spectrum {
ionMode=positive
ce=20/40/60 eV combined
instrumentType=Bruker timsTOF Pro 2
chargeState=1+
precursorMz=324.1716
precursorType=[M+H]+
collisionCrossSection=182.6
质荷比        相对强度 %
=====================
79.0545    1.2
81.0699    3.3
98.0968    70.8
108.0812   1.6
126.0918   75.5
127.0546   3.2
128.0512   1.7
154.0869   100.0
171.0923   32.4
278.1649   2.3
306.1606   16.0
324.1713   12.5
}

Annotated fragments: 306.1606 C19H20N3O+, 171.0923 C11H11N2+, 154.0869 C8H12NO2+, 126.0918 C7H12NO+, 98.0968 C6H12N+, 81.0699 C6H9+. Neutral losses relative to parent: H2O (water) to 306.1606. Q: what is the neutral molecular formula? C19H21N3O2. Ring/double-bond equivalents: 11. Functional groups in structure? amide, lactam, benzene ring, pyridine. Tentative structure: c1cccc(-c2ccc(NC(=O)CN3CCCCCC3=O)nc2)c1.
